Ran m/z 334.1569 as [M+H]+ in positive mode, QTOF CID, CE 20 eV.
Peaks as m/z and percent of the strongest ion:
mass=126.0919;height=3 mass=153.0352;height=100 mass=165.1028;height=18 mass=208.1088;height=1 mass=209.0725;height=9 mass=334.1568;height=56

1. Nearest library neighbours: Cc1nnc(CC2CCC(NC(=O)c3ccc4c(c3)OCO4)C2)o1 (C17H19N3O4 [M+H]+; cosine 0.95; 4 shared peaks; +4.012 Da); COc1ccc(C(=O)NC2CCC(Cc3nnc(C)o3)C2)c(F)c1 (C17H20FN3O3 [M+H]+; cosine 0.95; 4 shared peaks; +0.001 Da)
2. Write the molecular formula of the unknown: C17H20FN3O3
3. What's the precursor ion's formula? C17H21FN3O3+
4. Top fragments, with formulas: 153.0352 C8H6FO2+
5. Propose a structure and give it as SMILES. COc1ccc(C(=O)NC2CCC(Cc3nnc(C)o3)C2)cc1F
6. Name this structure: 3-fluoro-4-methoxy-N-[(1S,3R)-3-[(5-methyl-1,3,4-oxadiazol-2-yl)methyl]cyclopentyl]benzamide
